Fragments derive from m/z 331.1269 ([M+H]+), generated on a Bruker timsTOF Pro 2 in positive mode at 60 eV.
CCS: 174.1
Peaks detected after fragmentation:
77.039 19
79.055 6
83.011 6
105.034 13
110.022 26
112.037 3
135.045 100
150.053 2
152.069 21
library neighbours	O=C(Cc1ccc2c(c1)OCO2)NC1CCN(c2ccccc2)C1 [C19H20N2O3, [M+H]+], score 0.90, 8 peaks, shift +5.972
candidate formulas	C17H21ClF2O2 (-0.6 ppm), C15H17F3N2O3 (+1.5 ppm), C12H27ClN2O2S2 (-1.9 ppm), C17H18N2O5 (-5.9 ppm); 65 CHNOPSFCl formulas within 10 ppm
formula	C15H17F3N2O3
smiles	O1COc2ccc(CC(=O)NC3CCN(CC(F)(F)F)C3)cc21
